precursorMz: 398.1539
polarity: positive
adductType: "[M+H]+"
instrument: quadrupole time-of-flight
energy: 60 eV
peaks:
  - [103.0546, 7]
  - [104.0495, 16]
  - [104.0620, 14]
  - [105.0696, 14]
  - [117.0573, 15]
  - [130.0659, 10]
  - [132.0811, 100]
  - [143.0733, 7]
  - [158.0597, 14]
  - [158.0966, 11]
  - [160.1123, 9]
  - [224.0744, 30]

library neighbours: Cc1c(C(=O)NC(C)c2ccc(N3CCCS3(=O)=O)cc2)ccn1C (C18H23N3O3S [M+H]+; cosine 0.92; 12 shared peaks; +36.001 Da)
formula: C21H23N3O3S
smiles: Cc1[nH]c2ccccc2c1C(=O)NC(C)c1ccc(N2CCCS2(=O)=O)cc1
